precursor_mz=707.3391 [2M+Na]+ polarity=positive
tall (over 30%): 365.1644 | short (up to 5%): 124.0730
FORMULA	C20H23FN2O2
SMILES	O=C(NC(Cc1ccccc1)c1ccccc1F)N1CCC(CO)C1
INSTRUMENT	Bruker timsTOF Pro 2
COLLISION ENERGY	60 eV
CCS	262.8
